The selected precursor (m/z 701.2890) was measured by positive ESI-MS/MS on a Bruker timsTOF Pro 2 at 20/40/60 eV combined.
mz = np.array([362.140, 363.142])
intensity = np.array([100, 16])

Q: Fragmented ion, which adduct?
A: [2M+Na]+
Q: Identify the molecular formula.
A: C18H18FN5O
